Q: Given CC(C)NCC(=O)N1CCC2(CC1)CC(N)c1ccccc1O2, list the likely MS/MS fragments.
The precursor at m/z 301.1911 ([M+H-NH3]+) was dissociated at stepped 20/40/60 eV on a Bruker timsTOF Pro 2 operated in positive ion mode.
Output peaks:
301.1911 | 999 = C18H25N2O2+; 202.1229 | 338 = C13H16NO+; 185.0963 | 315 = C13H13O+; 72.0810 | 247 = C4H10N+; 173.0964 | 202 = C12H13O+; 107.0491 | 133 = C7H7O+; 157.0664 | 45 = C11H9O+; 259.1435 | 38 = C15H19N2O2+; 145.0651 | 24 = C10H9O+; 152.0626 | 21 = C12H8+
CCS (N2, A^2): 179.3
